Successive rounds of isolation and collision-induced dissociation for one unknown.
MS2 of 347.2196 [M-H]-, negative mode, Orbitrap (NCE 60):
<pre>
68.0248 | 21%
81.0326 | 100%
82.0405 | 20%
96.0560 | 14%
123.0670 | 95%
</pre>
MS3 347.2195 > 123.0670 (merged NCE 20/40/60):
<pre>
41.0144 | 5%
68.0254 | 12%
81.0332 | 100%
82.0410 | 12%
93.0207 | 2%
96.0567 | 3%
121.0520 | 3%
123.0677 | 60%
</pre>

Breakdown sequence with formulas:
C17H27N6O2- -(C12H20N2O2)-> C5H7N4-
Empirical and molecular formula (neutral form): C17H28N6O2
Report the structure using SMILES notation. O=C(NCC1(N2CCOCC2)CCCCC1)N1CCn2cnnc2C1
